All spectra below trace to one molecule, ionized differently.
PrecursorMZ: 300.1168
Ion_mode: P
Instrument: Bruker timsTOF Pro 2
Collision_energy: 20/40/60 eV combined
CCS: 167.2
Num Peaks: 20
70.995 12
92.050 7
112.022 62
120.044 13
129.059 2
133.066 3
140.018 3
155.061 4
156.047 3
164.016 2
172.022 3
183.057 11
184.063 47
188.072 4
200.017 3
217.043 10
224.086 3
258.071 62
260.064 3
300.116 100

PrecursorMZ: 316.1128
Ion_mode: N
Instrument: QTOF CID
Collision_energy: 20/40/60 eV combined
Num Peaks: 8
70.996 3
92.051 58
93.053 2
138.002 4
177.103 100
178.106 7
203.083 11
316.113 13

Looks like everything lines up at 317.1201 from 300.1168 as [M+H-H2O]+; 317.1201 from 316.1128 as [M-H]- neutral.
Which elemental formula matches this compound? C16H19N3O2S. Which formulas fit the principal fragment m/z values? from the [M+H-H2O]+ precursor, 258.071 C13H12N3OS+, 184.063 C11H8N2O+, 183.057 C11H7N2O+, 120.044 C7H6NO+, 112.022 C5H6NS+. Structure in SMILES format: CCCNC(=O)c1ccccc1NC(=O)Cc1csc(C)n1.
